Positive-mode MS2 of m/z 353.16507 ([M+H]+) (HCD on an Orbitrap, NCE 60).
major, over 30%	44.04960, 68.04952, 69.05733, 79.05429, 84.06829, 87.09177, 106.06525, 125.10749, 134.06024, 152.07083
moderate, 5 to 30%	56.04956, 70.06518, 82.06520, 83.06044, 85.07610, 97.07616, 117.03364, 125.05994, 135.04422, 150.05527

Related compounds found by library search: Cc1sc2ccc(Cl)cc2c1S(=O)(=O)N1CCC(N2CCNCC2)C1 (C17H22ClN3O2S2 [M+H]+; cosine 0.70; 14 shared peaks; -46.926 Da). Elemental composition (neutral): C16H24N4O3S. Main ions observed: 134.06024 C8H8NO+; 106.06525 C7H8N+; 87.09177 C4H11N2+; 68.04952 C4H6N+; 44.04960 C2H6N+. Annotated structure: Cc1ccc(S(=O)(=O)N2CCC(N3CCNCC3)C2)cc1C(N)=O.
